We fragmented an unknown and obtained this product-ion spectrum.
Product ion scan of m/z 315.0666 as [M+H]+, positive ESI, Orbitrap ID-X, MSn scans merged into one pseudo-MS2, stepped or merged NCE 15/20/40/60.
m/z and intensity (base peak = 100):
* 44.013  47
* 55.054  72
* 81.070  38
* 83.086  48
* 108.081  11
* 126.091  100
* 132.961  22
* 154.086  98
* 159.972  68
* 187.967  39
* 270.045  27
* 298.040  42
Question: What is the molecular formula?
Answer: C14H16Cl2N2O2
Question: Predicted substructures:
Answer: amide, benzene ring, aryl chloride
Question: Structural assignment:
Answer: c1cc(NC(=O)C2CCCCC2C(N)=O)cc(Cl)c1Cl
Question: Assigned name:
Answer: Lu AF21934
